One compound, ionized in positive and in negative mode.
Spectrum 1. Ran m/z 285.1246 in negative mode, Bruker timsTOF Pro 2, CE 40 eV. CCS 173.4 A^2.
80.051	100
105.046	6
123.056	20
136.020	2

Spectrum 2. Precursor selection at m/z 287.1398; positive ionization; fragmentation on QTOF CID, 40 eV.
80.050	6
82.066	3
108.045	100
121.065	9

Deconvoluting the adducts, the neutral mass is 286.1319 from 285.1246 as [M-H]-; 286.1325 from 287.1398 as [M+H]+.
1. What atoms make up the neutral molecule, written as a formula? C16H18N2O3
2. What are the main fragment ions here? from the [M-H]- precursor, 123.056 C6H7N2O-, 105.046 C6H5N2-, 80.051 C5H6N-
3. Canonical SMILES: COC(=O)CC(NC(=O)c1c[nH]cc1C)c1ccccc1
